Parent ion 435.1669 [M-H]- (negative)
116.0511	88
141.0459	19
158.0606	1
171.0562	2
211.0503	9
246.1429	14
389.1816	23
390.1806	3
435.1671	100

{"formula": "C21H26F2N4O2S", "fragments": "389.1816 C20H23F2N4O2-; 246.1429 C11H18F2N3O-; 211.0503 C12H7N2O2-; 141.0459 C9H5N2-; 116.0511 C8H6N-", "groups": "amide, tertiary amine, thioether, benzene ring, indole, piperidine", "smiles": "CN(CC(F)F)C1CCN(C(=O)C2CSCN2C(=O)c2c[nH]c3ccccc23)CC1", "instrument": "Bruker timsTOF Pro 2", "collision_energy": "stepped 20/40/60 eV", "ccs": "196.8"}
